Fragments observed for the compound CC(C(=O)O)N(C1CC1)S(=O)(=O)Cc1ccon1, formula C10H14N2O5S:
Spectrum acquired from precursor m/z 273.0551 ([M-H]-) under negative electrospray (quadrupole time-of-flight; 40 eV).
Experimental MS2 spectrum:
63.963 (15, O2S-), 68.014 (3, C3H2NO-), 73.028 (6, C3H5O2-), 79.957 (100, O3S-), 82.030 (65, C4H4NO-), 94.028 (5, C5H4NO-), 107.040 (4, C3H9NOS-), 108.044 (12, C6H6NO-), 108.048 (13, C3H10NOS-), 117.047 (3), 119.025 (3), 122.025 (9), 128.072 (61, C6H10NO2-), 137.048 (10), 145.992 (3, C4H4NO3S-), 193.097 (3)
